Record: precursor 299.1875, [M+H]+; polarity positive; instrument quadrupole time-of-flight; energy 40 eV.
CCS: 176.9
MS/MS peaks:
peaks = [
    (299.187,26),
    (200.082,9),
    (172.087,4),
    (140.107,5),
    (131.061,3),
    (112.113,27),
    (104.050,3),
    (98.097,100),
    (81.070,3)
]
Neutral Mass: 298.1794
Precursor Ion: C17H23N4O+
Fragments: 200.082 C11H10N3O+; 112.113 C7H14N+; 98.097 C6H12N+
Formula: C17H22N4O
Rdbe: 9
Groups: amide; benzene ring
Smiles: Cc1nc(-c2ccccc2)n(CC(=O)N2CCCCCC2)n1
